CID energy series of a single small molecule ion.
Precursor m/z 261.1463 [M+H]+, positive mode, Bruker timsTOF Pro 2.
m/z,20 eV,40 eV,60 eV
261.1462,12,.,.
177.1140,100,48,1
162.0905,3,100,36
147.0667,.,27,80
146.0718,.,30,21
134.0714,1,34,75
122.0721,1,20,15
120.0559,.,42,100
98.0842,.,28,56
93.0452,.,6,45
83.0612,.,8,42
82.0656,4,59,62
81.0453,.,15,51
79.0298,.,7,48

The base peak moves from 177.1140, C9H13N4+, at the lowest energy to 120.0559, C6H6N3+, at the highest.
Q: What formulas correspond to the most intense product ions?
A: 177.1140 C9H13N4+, 147.0667 C7H7N4+, 146.0718 C8H8N3+, 134.0714 C7H8N3+, 122.0721 C6H8N3+, 120.0559 C6H6N3+, 98.0842 C5H10N2+, 93.0452 C5H5N2+
Q: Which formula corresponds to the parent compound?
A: C12H16N6O
Q: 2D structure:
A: Cc1noc(C2CN(c3cnccn3)CCN2C)n1
Q: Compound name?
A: 2-[4-methyl-3-(3-methyl-1,2,4-oxadiazol-5-yl)piperazin-1-yl]pyrazine
